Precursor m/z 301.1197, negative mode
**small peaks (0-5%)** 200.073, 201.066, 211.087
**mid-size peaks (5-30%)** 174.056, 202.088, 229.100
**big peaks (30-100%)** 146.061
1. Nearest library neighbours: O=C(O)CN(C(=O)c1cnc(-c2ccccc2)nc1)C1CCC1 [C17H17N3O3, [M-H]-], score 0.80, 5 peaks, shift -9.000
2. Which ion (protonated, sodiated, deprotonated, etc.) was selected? [M-H]-
3. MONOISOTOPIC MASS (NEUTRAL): 302.1267
4. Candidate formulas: C16H18N2O4 (+1.1 ppm), C17H14N6 (-3.4 ppm), C11H18F4N2O3 (+5.4 ppm); 41 CHNOPSFCl formulas within 10 ppm
5. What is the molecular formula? C16H18N2O4
6. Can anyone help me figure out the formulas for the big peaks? 229.100 C13H13N2O2-, 202.088 C12H12NO2-, 174.056 C10H8NO2-, 146.061 C9H8NO-
7. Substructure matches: carboxylic acid; amide; lactam; benzene ring
8. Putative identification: 3-[N-cyclopropyl-1-(2-oxo-1,2,3,4-tetrahydroquinolin-6-yl)formamido]propanoic acid
9. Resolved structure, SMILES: O=C(O)CCN(C(=O)c1ccc2c(c1)CCC(=O)N2)C1CC1
10. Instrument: Bruker timsTOF Pro 2
11. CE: 40 eV
12. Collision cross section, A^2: 173.6
